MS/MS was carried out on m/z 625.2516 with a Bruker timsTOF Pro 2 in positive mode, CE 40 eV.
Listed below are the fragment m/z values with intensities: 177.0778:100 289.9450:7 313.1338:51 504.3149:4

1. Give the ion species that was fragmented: [2M+H]+
2. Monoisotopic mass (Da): 312.1222
3. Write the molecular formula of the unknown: C16H16N4O3
4. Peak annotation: 177.0778 C8H9N4O+
5. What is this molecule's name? 2-{5-methyl-7-oxo-4H,7H-[1,2,4]triazolo[1,5-a]pyrimidin-6-yl}ethyl 2-methylbenzoate
6. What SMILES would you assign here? Cc1ccccc1C(=O)OCCc1c(C)[nH]c2ncnn2c1=O
